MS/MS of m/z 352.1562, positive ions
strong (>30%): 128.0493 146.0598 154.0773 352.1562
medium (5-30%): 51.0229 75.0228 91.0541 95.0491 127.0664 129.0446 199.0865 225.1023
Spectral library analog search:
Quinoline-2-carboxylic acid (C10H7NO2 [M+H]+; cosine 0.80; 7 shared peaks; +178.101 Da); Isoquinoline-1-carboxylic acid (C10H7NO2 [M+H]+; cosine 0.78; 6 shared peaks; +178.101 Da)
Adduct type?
[M+H]+
If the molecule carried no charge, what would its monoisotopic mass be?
351.1495
Formulas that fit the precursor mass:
C9H24F3N7S2 (+0.7 ppm), C12H26N5O3PS (-1.3 ppm), C19H18FN5O (-1.8 ppm), C15H27Cl2N3O2 (+2.5 ppm), C10H21N7O7 (-3.8 ppm); 27 CHNOPSFCl formulas within 5 ppm
Neutral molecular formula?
C19H18FN5O
Give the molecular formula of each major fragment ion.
225.1023 C14H13N2O+, 199.0865 C12H11N2O+, 154.0773 C7H9FN3+, 129.0446 C8H5N2+, 128.0493 C9H6N+, 51.0229 C4H3+
Canonical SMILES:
Cc1ncnc(N2CCN(C(=O)c3nccc4ccccc34)CC2)c1F
Proper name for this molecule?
1-[4-(5-fluoro-6-methylpyrimidin-4-yl)piperazine-1-carbonyl]isoquinoline
MS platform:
Orbitrap ID-X, MSn scans merged into one pseudo-MS2
Energy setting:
merged NCE 20/40/45/60
